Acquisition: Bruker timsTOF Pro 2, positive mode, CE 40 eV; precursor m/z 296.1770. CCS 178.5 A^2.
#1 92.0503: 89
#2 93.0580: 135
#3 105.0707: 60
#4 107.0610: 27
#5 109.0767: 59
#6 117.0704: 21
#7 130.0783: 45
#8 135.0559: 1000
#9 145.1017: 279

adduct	[M+H]+
formula	C18H21N3O
smiles	Cc1ccc2c(c1)C(NC(=O)NCc1cccnc1)C(C)C2
